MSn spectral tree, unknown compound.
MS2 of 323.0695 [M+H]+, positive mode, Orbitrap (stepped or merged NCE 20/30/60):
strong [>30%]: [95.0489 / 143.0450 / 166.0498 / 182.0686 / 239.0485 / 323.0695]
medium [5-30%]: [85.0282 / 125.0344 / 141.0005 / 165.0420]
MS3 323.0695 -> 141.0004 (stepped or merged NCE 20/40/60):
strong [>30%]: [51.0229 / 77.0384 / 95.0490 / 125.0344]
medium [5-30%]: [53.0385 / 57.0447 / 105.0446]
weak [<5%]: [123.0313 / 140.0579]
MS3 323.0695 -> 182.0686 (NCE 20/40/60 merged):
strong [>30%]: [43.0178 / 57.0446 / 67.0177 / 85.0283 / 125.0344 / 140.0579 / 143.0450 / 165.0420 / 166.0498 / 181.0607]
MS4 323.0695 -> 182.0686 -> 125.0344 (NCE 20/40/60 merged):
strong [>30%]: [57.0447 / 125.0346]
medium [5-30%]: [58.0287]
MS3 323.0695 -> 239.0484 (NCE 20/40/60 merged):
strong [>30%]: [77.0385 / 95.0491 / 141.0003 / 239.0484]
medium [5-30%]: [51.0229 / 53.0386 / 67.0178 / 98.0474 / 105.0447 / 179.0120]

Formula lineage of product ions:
C14H15N2O5S+ -(C8H10N2O3)-> C6H5O2S+
C14H15N2O5S+ -(C6H5O2S)-> C8H10N2O3+
Q: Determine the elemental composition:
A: C14H14N2O5S
Q: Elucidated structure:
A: CC(=NNS(=O)(=O)c1ccccc1)c1c(O)cc(C)oc1=O
